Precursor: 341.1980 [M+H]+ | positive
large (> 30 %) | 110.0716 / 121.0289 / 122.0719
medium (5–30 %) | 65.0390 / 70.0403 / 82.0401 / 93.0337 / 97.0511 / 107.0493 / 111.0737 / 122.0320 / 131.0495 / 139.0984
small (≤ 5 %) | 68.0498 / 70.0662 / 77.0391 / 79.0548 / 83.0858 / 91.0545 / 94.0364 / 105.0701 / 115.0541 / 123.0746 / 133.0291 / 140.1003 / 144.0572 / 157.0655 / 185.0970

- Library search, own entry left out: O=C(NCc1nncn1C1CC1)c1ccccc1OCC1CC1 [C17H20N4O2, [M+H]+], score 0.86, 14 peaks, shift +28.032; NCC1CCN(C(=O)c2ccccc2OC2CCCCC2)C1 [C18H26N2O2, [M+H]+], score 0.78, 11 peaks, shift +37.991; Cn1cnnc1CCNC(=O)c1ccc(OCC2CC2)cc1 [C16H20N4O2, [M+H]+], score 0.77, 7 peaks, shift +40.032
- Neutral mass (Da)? 340.1899
- Formulas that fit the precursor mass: C11H26ClFN8O (+1.5 ppm), C19H24N4O2 (+2.3 ppm), C19H32OS2 (+3.7 ppm), C14H30FN2O4P (-5.9 ppm), C14H22F2N8 (-8.3 ppm); 37 CHNOPSFCl formulas within 10 ppm
- What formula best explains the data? C19H24N4O2
- RDB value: 10
- Proposed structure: O=C(NCc1nncn1C1CC1)c1ccccc1OC1CCCCC1
- MS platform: Bruker timsTOF Pro 2
- Which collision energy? 60 eV
- CCS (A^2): 185.9
